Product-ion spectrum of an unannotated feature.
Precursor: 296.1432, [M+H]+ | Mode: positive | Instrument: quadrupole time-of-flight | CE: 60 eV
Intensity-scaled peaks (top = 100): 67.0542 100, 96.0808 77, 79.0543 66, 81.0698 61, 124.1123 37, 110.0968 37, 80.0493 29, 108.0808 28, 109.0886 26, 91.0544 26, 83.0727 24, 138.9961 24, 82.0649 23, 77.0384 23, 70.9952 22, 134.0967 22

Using [M+H]+, the arithmetic 296.1432 - 1.0073 gives 295.1359 Da for M.
Formula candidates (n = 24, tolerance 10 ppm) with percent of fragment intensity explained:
C22H17N -0.6 ppm, 93%
C14H21N3O2S +1.6 ppm, 100%
C12H20F3N3S +9.9 ppm, 96%
C12H20F3N3S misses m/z 138.9961; C14H21N3O2S gets it as C5H3N2OS+.
Of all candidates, C14H21N3O2S explains the product ions best (+1.6 ppm, RDBE 6).
Sub-formulas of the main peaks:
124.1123 C8H14N+, loss of C6H8N2O2S
110.0968 C7H12N+, loss of C7H10N2O2S
109.0886 C7H11N+, loss of C7H11N2O2S
108.0808 C7H10N+, loss of C7H12N2O2S
96.0808 C6H10N+, loss of C8H12N2O2S
81.0698 C6H9+, loss of C8H13N3O2S
80.0493 C5H6N+, loss of C9H16N2O2S
79.0543 C6H7+, loss of C8H15N3O2S
67.0542 C5H7+, loss of C9H15N3O2S
Which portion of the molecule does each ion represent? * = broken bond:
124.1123 *N1CCCC1C1CCC1
81.0698 *CC(*)C1CCC1
79.0543 *CC(*)C1CCC1
67.0542 *C(*)C1CCC1
In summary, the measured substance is c1sc(NC(=O)N2CCCC2C2CCC2)nc1COC, of composition C14H21N3O2S.
Because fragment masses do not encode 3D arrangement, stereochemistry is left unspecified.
